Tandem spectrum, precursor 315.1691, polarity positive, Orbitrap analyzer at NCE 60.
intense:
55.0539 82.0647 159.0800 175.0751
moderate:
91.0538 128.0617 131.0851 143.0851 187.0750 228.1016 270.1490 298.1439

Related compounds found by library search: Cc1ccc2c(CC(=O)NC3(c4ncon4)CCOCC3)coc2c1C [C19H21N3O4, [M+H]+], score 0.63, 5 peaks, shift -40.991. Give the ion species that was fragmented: [M+H]+. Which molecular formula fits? C18H22N2O3. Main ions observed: 298.1439 C18H20NO3+, 270.1490 C17H20NO2+, 175.0751 C11H11O2+, 159.0800 C11H11O+, 143.0851 C11H11+, 131.0851 C10H11+, 82.0647 C5H8N+, 55.0539 C4H7+. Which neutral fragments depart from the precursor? H3N (ammonia) to 298.1439; CH3NO (formamide (or NH3 + CO)) to 270.1490. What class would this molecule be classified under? Coumarins and derivatives. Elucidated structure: c12oc(=O)cc(CN3CCC(C(N)=O)CC3)c1ccc(C)c2C.
